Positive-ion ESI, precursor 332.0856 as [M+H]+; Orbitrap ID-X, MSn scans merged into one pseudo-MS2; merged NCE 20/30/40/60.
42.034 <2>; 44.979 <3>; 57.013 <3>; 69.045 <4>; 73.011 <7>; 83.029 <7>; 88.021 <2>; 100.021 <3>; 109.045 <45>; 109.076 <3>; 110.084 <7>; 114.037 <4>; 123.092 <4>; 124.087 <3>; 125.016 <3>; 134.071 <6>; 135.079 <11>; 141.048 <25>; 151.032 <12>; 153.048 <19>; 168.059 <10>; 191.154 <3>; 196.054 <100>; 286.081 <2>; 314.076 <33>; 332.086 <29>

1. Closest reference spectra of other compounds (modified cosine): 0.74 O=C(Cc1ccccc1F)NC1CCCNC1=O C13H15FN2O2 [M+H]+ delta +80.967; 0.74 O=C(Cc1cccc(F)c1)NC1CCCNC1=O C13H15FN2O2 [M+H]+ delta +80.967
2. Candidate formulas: C8H18FN5O4S2 (-0.3 ppm), C16H14FN3O2S (-2.3 ppm), C17H15FNO3P (+2.9 ppm), C13H16Cl2FN5 (+5.0 ppm); 39 CHNOPSFCl formulas within 5 ppm
3. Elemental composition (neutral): C16H14FN3O2S
4. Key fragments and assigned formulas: 314.076 C16H13FN3OS+, 196.054 C8H10N3OS+, 168.059 C7H10N3S+, 153.048 C7H9N2S+, 151.032 C7H7N2S+, 109.045 C7H6F+
5. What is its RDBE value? 11
6. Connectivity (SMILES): Cc1nc2scc(C)n2c(=O)c1NC(=O)Cc1ccc(F)cc1
